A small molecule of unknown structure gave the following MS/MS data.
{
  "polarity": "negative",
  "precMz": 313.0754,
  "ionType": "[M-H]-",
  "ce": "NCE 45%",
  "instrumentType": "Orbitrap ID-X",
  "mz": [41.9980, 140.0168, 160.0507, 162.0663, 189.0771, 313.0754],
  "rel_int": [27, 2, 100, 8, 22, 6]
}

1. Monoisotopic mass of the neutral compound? 314.0837
2. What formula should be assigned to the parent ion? C15H13N4O2S-
3. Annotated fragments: 189.0771 C9H9N4O-, 162.0663 C8H8N3O-, 160.0507 C8H6N3O-, 41.9980 CNO-
4. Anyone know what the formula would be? C15H14N4O2S
5. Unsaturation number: 11
6. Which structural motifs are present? amide, thiophene, pyrazole, pyrimidine
7. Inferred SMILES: O=C(Cc1cccs1)N1CCc2nc3cc[nH]n3c(=O)c2C1
